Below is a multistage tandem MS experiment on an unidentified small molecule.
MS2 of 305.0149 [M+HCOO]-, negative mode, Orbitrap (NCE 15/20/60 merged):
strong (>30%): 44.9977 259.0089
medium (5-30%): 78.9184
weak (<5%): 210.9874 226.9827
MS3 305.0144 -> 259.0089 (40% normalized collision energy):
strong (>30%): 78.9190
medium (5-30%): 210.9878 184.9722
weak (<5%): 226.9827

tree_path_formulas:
C10H14BrN2O4- -(CH2O2)-> C9H12BrN2O2-
1. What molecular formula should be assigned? C9H13BrN2O2
2. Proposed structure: Cc1nc(NC(CO)CO)ccc1Br
